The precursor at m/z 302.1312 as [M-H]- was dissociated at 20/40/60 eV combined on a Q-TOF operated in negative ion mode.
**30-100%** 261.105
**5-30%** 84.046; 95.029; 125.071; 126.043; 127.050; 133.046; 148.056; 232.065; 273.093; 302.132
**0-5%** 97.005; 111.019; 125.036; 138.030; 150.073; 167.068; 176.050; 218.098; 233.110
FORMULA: C16H18FN3O2
SMILES: CCc1onc(C)c1NC(=O)NC1CCc2cc(F)ccc21
